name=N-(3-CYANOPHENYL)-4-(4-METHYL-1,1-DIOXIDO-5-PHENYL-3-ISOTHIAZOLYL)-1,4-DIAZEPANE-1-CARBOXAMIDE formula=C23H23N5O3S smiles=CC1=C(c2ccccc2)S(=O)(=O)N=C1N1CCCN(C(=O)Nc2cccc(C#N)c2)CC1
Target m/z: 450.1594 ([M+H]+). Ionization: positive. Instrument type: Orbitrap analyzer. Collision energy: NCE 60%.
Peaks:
55.054	19	C4H7+
56.013	30	C2H2NO+
56.049	59	C3H6N+
82.065	17	C5H8N+
84.044	25	C4H6NO+
117.069	15	C9H9+
125.071	100	C6H9N2O+
141.069	16
157.088	22
170.096	17	C12H12N+
171.091	29	C11H11N2+
185.107	15
